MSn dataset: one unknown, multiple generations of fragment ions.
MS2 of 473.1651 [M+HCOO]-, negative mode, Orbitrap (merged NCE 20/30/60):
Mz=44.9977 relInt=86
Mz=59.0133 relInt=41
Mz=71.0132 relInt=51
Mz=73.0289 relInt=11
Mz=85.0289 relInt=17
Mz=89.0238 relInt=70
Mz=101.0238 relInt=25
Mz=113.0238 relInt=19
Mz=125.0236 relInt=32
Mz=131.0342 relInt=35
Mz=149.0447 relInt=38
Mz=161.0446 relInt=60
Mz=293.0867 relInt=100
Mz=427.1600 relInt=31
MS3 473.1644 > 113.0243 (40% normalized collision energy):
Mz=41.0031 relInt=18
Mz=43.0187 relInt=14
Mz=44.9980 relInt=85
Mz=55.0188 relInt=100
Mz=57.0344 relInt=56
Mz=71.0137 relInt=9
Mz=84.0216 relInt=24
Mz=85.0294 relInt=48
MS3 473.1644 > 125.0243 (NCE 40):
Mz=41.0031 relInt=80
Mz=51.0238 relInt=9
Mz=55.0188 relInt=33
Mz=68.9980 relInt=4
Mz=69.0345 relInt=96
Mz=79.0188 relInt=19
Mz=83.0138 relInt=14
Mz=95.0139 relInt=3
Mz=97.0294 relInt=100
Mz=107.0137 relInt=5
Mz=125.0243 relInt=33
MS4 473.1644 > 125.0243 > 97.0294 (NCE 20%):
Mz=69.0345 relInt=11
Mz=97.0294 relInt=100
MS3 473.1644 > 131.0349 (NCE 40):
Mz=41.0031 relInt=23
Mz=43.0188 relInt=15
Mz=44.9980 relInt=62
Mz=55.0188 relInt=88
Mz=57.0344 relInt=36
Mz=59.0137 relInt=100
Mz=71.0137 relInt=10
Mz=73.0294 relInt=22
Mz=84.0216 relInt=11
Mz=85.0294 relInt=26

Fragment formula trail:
C21H29O12- -(C16H24O9)-> C5H5O3-
C21H29O12- -(C15H24O9)-> C6H5O3- -(CO)-> C5H5O2-
C21H29O12- -(C16H22O8)-> C5H7O4-
FORMULA: C20H28O10
NP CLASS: Shikimates and Phenylpropanoids > Phenylpropanoids (C6-C3) > Cinnamic acids and derivatives
NAME: Rosarin
SMILES: C1(O)C(COC2OC(CO)C(O)C2O)OC(OCC=Cc2ccccc2)C(O)C1O
MAIN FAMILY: Crassulaceae
